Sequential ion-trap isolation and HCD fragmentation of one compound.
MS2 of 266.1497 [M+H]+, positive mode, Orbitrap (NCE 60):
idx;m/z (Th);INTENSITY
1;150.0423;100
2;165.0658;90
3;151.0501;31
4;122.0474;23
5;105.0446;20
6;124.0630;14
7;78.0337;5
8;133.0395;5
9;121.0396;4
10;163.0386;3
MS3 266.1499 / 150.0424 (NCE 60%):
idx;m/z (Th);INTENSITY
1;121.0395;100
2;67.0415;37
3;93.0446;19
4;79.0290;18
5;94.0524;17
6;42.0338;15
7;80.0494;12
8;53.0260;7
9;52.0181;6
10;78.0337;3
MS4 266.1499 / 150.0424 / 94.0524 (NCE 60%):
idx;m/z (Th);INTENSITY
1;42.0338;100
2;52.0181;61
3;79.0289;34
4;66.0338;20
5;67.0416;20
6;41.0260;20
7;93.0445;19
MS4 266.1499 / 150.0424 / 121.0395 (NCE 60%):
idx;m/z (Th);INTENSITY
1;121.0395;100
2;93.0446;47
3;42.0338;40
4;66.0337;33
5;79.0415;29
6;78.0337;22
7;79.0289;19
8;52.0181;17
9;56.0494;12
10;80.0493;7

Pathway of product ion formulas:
C13H20N3O3+, minus C6H14NO gives C7H6N2O2+, minus C2O2 gives C5H6N2+
C13H20N3O3+, minus C6H14NO gives C7H6N2O2+, minus CHO gives C6H5N2O+
1. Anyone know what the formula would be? C13H19N3O3
2. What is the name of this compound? 1-(6-methoxy-2-methylpyridin-3-yl)-3-[(oxolan-2-yl)methyl]urea
3. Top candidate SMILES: COc1ccc(NC(=O)NCC2CCCO2)c(C)n1
